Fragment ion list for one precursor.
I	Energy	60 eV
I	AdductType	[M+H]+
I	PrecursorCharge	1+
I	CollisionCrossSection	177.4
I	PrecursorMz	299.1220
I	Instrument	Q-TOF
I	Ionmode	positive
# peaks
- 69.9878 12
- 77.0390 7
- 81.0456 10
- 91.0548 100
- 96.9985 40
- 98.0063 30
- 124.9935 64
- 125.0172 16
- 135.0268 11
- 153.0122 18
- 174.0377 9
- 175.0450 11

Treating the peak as [M+H]+ leaves a neutral of 299.1220 - 1.0073 = 298.1147 Da.
Taking C17H18N2OS from the 38 candidates at 10 ppm (+2.5 ppm error, RDBE 10).
Main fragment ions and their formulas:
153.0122 C6H5N2OS+, loss of C11H14
124.9935 C5H3NOS+, loss of C12H16N
98.0063 C4H4NS+, loss of C13H15NO
96.9985 C4H3NS+, loss of C13H16NO
91.0548 C7H7+, loss of C10H12N2OS; benzyl/tropylium
Conclusion: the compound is O=C(c1cnc(Cc2ccccc2)s1)N1CC(C2CC2)C1, formula C17H18N2OS.
